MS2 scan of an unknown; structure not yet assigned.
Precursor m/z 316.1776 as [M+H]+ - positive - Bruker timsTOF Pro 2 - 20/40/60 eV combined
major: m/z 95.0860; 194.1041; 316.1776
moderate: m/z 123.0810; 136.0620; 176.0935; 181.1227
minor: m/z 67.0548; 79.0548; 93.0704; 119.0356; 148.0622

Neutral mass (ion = [M+H]+): 316.1776 - 1.0073 = 315.1703 Da.
Mass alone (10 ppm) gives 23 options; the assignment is C16H21N5O2, error +2.5 ppm, RDBE 9.
MS2 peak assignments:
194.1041 C8H12N5O+, loss of C8H10O
181.1227 C11H17O2+, loss of C5H5N5
176.0935 C8H10N5+, loss of C8H12O2
136.0620 C5H6N5+, loss of C11H16O2; protonated adenine
123.0810 C8H11O+, loss of C8H11N5O
95.0860 C7H11+, loss of C9H11N5O2
93.0704 C7H9+, loss of C9H13N5O2
67.0548 C5H7+, loss of C11H15N5O2
Observed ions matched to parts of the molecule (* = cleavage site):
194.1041 *OCCCn1cnc2c(N)ncnc21
181.1227 *CCCOC(=O)C1CC2CCC1C2
176.0935 *CCCn1cnc2c(N)ncnc21
136.0620 *n1cnc2c(N)ncnc21
Identified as Nc1ncnc2c1ncn2CCCOC(=O)C1CC2CCC1C2 (molecular formula C16H21N5O2).
